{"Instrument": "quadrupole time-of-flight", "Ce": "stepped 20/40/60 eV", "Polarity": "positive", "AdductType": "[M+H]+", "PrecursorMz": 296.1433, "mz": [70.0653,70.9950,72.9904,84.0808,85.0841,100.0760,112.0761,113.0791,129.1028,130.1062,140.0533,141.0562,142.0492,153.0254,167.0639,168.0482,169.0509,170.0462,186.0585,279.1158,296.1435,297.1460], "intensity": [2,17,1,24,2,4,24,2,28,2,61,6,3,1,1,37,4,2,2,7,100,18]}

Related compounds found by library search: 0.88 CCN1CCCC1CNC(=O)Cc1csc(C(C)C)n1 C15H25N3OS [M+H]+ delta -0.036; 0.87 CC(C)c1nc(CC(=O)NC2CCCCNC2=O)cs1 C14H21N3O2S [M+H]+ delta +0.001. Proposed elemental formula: C14H21N3O2S. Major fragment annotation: 168.0482 C8H10NOS+, 140.0533 C7H10NS+, 129.1028 C6H13N2O+. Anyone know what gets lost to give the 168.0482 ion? C6H12N2O. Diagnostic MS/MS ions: 84.0808 = tetrahydropyridinium (piperidine type). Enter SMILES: CC(C)c1nc(CC(=O)N2CCCC(C(N)=O)C2)cs1.
